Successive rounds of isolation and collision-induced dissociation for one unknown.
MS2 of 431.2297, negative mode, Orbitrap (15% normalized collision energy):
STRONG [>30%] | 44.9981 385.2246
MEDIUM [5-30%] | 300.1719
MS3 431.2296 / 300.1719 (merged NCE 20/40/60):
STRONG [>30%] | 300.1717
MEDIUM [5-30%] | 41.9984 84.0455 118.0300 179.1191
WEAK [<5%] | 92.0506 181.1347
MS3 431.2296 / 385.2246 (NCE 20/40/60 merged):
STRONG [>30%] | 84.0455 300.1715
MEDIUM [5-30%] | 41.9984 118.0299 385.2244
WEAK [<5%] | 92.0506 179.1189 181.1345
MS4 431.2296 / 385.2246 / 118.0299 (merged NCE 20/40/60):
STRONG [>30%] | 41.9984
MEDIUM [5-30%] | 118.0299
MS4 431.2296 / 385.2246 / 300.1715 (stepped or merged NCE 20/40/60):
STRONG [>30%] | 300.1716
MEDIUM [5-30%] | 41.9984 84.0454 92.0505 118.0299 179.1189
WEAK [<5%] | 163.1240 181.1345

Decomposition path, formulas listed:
C22H31N4O5-, minus C5H9NO3 gives C17H22N3O2-
C22H31N4O5-, minus CH2O2 gives C21H29N4O3-, minus C14H25N3O2 gives C7H4NO-
C22H31N4O5-, minus CH2O2 gives C21H29N4O3-, minus C4H7NO gives C17H22N3O2-
ADDUCT	[M+HCOO]-
FORMULA	C21H30N4O3
SMILES	CN(CC1CCN(C(=O)Nc2ccccc2)CC1)C(=O)CCN1CCCC1=O
